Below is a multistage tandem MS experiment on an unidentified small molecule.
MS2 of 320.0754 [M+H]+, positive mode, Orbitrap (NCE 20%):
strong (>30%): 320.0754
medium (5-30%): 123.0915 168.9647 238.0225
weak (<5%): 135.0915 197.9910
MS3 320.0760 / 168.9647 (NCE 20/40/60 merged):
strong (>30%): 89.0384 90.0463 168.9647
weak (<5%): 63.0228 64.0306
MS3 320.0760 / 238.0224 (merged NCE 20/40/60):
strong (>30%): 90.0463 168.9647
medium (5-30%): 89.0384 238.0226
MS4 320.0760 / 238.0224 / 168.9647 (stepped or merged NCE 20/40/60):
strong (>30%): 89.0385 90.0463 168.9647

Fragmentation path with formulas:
C15H19BrN3+, minus C8H13N3 gives C7H6Br+
C15H19BrN3+, minus C4H6N2 gives C11H13BrN+, minus C4H7N gives C7H6Br+
{"formula": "C15H18BrN3", "smiles": "Cc1nccn1CC1CN(Cc2ccccc2Br)C1", "name": "1-({1-[(2-bromophenyl)methyl]azetidin-3-yl}methyl)-2-methyl-1H-imidazole"}
